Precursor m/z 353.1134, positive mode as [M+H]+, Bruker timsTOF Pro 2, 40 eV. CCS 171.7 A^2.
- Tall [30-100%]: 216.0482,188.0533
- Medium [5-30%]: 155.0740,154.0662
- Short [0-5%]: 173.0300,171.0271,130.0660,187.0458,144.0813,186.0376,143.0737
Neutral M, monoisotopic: 352.1057. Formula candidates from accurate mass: C12H21F4O5P (-0.4 ppm), C17H18F2N2O2S (+1.2 ppm), C20H12N6O (-3.2 ppm), C8H22ClFN6O4S (-9.8 ppm); 109 CHNOPSFCl formulas within 10 ppm. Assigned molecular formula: C17H18F2N2O2S. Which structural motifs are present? amide; thiophene. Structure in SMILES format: O=C(c1c(-n2cccc2)sc2c1CCC2)N1CCOCC(F)(F)C1.
